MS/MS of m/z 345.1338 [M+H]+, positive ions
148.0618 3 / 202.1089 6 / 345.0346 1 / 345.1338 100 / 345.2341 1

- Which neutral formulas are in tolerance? C15H17ClN8 (+0.2 ppm), C17H20ClF3N2 (-0.5 ppm), C10H22FN4O6P (+1.2 ppm); 35 CHNOPSFCl formulas within 5 ppm
- Candidate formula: C15H17ClN8
- The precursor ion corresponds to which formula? C15H18ClN8+
- Major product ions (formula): 202.1089 C10H12N5+
- Any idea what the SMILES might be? CN(c1ncc(Cl)cn1)C1CCN(c2ccc3nncn3n2)CC1
- MS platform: Orbitrap ID-X
- Which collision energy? 20% (normalized)
